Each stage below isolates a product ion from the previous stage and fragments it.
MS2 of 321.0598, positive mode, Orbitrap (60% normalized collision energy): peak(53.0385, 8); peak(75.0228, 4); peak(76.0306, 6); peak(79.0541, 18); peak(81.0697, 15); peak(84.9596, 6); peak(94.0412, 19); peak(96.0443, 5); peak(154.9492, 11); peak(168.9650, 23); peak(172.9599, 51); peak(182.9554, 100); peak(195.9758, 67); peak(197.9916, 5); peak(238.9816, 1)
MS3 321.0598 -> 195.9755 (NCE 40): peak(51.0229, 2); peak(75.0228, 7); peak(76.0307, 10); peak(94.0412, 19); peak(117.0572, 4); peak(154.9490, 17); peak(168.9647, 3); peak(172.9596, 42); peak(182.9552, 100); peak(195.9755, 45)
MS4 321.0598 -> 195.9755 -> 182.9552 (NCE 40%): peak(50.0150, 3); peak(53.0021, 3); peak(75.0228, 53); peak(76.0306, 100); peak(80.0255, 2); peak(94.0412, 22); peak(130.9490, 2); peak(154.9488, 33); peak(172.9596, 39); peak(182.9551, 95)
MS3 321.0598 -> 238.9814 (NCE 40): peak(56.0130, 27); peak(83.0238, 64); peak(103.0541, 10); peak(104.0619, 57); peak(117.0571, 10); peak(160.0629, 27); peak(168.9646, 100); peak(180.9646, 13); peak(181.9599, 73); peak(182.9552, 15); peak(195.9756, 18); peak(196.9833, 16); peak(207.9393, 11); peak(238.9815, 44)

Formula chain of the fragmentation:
C15H18BrN2O+ -(C7H11NO)-> C8H7BrN+
C15H18BrN2O+ -(C6H10)-> C9H8BrN2O+
Adduct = [M+H]+
Formula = C15H17BrN2O
Smiles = CC(=NNC(=O)C1CC12CCC2)c1ccc(Br)cc1
